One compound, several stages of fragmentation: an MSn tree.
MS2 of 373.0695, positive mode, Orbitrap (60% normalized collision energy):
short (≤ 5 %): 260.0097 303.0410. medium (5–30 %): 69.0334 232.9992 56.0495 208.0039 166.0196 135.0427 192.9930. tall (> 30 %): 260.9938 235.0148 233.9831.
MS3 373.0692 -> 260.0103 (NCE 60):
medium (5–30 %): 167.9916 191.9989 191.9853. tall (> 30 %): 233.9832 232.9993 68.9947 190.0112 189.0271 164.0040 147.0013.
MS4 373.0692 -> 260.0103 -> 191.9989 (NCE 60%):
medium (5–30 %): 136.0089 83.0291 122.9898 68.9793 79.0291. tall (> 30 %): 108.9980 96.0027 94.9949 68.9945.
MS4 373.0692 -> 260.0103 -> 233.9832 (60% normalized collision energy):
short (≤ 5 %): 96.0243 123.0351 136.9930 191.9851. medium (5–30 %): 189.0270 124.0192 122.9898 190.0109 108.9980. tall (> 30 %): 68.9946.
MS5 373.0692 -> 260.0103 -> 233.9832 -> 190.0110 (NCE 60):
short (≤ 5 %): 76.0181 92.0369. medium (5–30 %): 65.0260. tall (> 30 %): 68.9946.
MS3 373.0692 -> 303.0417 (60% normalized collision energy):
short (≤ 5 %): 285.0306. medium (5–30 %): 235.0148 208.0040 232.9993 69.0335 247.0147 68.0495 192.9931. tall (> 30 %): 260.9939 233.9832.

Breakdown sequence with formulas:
C13H12F3N6O2S+ -(CH2N4)-> C12H10F3N2O2S+
adduct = [M+H]+
formula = C13H11F3N6O2S
smiles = O=C(CCCn1cnnn1)Nc1nc2ccc(OC(F)(F)F)cc2s1
